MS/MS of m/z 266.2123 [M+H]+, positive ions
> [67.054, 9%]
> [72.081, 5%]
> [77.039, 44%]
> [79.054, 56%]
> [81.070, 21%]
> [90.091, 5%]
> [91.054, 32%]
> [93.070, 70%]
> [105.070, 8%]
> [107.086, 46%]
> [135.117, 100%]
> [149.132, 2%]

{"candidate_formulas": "C9H27N7S (+0.6 ppm), C13H28FNO3 (-1.1 ppm), C16H27NO2 (+3.2 ppm); 5 CHNOPSFCl formulas within 10 ppm", "formula": "C16H27NO2", "fragments": "135.117 C10H15+; 107.086 C8H11+; 93.070 C7H9+; 90.091 C4H12NO+; 81.070 C6H9+; 79.054 C6H7+; 72.081 C4H10N+", "groups": "amide; alcohol", "smiles": "CCN(CCO)C(=O)CC12CC3CC(CC(C3)C1)C2", "instrument": "Bruker timsTOF Pro 2", "collision_energy": "60 eV", "ccs": "165.0"}
